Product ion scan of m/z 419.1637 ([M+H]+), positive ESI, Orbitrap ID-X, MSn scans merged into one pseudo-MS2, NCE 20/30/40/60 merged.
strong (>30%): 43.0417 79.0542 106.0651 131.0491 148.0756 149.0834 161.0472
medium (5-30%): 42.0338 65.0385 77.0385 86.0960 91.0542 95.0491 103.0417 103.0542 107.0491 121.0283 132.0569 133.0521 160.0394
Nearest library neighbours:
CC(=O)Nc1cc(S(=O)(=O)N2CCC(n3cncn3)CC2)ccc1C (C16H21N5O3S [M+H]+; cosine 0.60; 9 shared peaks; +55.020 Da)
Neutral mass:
418.1562
Formula:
C21H26N2O5S
What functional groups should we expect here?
methoxy, tertiary amine, sulfonamide, benzene ring, piperidine
What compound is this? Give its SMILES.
COc1ccccc1C(CNS(=O)(=O)c1ccc2c(c1)OCO2)N1CCCCC1
